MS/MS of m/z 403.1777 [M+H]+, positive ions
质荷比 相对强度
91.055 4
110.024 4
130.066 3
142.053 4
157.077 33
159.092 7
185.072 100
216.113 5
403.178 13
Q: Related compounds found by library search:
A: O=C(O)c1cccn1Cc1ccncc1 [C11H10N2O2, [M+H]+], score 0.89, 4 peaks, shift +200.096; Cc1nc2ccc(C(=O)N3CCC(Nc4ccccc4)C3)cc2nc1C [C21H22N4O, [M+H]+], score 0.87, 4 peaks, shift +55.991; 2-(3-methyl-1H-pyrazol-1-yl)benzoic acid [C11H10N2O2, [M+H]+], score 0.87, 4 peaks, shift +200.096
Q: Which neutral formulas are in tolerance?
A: C20H29ClF2N2S (-0.9 ppm), C23H22N4O3 (+3.1 ppm), C16H31FO8S (-4.8 ppm), C20H32ClO4P (-5.6 ppm); 123 CHNOPSFCl formulas within 10 ppm
Q: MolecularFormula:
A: C23H22N4O3
Q: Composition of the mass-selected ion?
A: C23H23N4O3+
Q: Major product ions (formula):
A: 185.072 C11H9N2O+, 159.092 C10H11N2+, 157.077 C10H9N2+
Q: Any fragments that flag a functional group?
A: 91.055 = benzyl/tropylium
Q: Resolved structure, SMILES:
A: Cc1nc2ccc(C(=O)N(C)C3CC(=O)N(Cc4ccccc4)C3=O)cc2nc1C
Q: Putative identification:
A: N-(1-benzyl-2,5-dioxopyrrolidin-3-yl)-N,2,3-trimethylquinoxaline-6-carboxamide
Q: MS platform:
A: Bruker timsTOF Pro 2
Q: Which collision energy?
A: stepped 20/40/60 eV
Q: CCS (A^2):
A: 192.8
